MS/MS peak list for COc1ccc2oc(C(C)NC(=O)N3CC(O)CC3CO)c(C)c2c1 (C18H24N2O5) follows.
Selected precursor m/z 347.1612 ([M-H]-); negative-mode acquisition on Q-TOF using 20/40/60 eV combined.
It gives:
peak_mz & RelativeIntensity \\
86.025 & 3 \\
98.061 & 12 \\
114.056 & 18 \\
116.072 & 100 \\
189.080 & 4 \\
215.059 & 26 \\
230.082 & 30 \\
347.162 & 28 \\
CCS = 190.3
